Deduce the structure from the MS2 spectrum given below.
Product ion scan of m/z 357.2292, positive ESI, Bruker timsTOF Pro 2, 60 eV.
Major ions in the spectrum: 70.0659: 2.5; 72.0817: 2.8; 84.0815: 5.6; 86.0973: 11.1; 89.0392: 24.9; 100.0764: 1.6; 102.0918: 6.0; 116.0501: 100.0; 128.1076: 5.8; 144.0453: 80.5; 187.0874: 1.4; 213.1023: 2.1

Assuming [M+H]+, what neutral mass results? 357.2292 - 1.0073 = 356.2219 Da.
Taking C20H28N4O2 from the 35 candidates at 10 ppm (+2.0 ppm error, RDBE 9).
Going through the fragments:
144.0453 C9H6NO+, loss of C11H23N3O
128.1076 C7H14NO+, loss of C13H15N3O
116.0501 C8H6N+, loss of C12H23N3O2
102.0918 C5H12NO+, loss of C15H17N3O
89.0392 C7H5+, loss of C13H24N4O2
86.0973 C5H12N+, loss of C15H17N3O2
84.0815 C5H10N+, loss of C15H19N3O2
Matched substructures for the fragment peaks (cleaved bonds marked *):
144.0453 *C(=O)c1ccc(C#N)cc1C
128.1076 *CC1CN(CC)CCO1
116.0501 *c1ccc(C#N)cc1C
102.0918 *CN(CC)CCO*
Hence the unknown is CCN1CCOC(CN2CCN(C(=O)c3ccc(C#N)cc3C)CC2)C1, corresponding to C20H28N4O2.
